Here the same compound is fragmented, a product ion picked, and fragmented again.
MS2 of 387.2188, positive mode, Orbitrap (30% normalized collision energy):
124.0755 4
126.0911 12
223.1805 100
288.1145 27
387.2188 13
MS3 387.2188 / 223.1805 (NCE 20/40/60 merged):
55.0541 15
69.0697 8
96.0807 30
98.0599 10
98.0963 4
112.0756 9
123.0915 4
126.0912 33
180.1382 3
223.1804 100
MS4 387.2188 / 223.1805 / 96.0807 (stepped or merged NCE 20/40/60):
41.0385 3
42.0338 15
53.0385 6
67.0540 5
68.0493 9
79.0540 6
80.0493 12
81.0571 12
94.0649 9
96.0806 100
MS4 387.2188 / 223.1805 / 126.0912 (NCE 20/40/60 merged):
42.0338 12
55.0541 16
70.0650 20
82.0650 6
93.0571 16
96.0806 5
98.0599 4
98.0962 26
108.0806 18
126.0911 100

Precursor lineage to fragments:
C21H28FN4O2+, minus C8H5FN2O gives C13H23N2O+, minus C7H13NO gives C6H10N+
C21H28FN4O2+, minus C8H5FN2O gives C13H23N2O+, minus C6H11N gives C7H12NO+
{"adduct": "[M+H]+", "formula": "C21H27FN4O2", "smiles": "C1CN(Cc2noc(-c3ccc(F)cc3)n2)CCC1C(=O)NC1CCCCC1", "name": "N-cyclohexyl-1-{[5-(4-fluorophenyl)-1,2,4-oxadiazol-3-yl]methyl}piperidine-4-carboxamide"}
